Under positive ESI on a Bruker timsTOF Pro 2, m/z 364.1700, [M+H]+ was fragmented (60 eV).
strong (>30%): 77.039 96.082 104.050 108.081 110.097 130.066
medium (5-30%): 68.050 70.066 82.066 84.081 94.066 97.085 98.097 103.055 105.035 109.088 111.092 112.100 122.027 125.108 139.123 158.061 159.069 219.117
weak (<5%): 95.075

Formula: C18H25N3O3S
Smiles: CN(CC1CCCN(Cc2cc(-c3ccccc3)no2)C1)S(C)(=O)=O
Name: N-methyl-N-({1-[(3-phenyl-1,2-oxazol-5-yl)methyl]piperidin-3-yl}methyl)methanesulfonamide
